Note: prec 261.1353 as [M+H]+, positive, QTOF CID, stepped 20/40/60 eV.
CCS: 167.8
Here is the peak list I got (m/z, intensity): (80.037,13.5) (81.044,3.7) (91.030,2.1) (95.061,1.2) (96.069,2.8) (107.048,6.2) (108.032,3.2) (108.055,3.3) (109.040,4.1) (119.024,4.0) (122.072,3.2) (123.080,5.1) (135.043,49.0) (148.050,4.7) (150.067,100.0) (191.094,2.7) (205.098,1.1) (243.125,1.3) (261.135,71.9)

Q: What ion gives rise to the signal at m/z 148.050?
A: C7H6N3O+
Q: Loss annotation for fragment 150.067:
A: C6H9NO
Q: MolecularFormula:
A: C13H16N4O2
Q: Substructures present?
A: amide, aniline nitrogen, pyridine
Q: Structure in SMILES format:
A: CCCc1cc(C(=O)Nc2ccc(NC)nc2)no1
